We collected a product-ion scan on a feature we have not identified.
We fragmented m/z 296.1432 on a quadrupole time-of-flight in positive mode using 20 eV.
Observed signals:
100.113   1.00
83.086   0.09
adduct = [M+H]+
neutral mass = 295.1354
precursor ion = C14H22N3O2S+
formula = C14H21N3O2S
rdbe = 6
groups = primary amine; nitrile; sulfonamide; benzene ring
smiles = CCC(CC)(CN)NS(=O)(=O)c1ccc(C#N)cc1C
name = N-[3-(aminomethyl)pentan-3-yl]-4-cyano-2-methylbenzene-1-sulfonamide
